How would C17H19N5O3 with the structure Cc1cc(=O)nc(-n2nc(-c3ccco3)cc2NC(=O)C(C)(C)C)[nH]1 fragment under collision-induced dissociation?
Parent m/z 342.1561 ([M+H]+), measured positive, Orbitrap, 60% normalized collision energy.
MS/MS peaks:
{m/z 57.0699 intensité 100 (C4H9+); m/z 150.0666 intensité 45 (C7H8N3O+); m/z 109.0398 intensité 21 (C5H5N2O+); m/z 160.0511 intensité 12 (C8H6N3O+); m/z 258.1000 intensité 11; m/z 122.0716 intensité 5 (C6H8N3+); m/z 41.0387 intensité 4 (C3H5+); m/z 105.0449 intensité 2 (C6H5N2+); m/z 69.0084 intensité 2}
